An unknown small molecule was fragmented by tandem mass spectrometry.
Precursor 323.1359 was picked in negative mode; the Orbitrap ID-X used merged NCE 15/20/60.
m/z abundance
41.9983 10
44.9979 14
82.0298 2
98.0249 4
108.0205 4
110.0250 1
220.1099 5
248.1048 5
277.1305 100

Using [M+HCOO]-, the arithmetic 323.1359 - 44.9982 gives 278.1377 Da for M.
7 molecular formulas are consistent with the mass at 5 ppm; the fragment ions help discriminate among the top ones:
C11H20F2N4S +0.1 ppm, 97%
C13H18N4O3 -0.7 ppm, 100%
C8H19ClN8O +2.4 ppm, 97%
C10H19FN4O4 -4.8 ppm, 97%
C13H18N4O3 was retained as the molecular formula: -0.7 ppm, RDBE 7, best fragment agreement.
The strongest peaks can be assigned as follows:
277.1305 C13H17N4O3-, loss of formic acid from the adduct (CH2O2)
248.1048 C12H14N3O3-, loss of C2H5NO2
220.1099 C11H14N3O2-, loss of C3H5NO3
108.0205 C4H2N3O-, loss of C10H17NO4
98.0249 C4H4NO2-, loss of C10H15N3O3
41.9983 CNO-, loss of C13H19N3O4; cyanate
Proposed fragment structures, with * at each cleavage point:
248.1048 *C(=O)CC(*)C(=O)Nc1cnn(CC2CCCO2)c1
108.0205 *C(=O)Nc1cnn(*)c1
So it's O=C1CC(C(=O)Nc2cnn(CC3CCCO3)c2)CN1, which fits C13H18N4O3.
